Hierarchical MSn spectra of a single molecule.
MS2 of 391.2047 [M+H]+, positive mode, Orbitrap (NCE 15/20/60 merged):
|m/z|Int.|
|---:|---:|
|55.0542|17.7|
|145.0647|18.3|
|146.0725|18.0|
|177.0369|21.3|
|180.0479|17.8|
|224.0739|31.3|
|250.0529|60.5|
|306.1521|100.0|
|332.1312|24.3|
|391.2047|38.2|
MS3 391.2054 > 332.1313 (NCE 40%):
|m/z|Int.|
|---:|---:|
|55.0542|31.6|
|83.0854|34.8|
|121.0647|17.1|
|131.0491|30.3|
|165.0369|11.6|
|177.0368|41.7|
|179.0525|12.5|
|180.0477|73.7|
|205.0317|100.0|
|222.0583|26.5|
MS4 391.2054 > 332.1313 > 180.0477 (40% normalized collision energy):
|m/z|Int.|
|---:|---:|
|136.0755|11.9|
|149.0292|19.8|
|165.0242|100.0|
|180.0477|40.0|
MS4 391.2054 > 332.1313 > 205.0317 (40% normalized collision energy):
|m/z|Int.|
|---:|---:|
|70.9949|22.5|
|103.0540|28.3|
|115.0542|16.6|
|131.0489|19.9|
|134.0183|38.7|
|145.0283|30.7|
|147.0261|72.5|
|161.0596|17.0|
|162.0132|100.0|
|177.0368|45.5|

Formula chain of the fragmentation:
C21H31N2O3S+ -(C3H9N)-> C18H22NO3S+ -(C9H12O2)-> C9H10NOS+
C21H31N2O3S+ -(C3H9N)-> C18H22NO3S+ -(C7H13NO)-> C11H9O2S+
Formula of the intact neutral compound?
C21H30N2O3S
Annotation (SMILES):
COc1ccccc1C1C(C(=O)NC(C)C)SCC(=O)N1C1CCCCC1
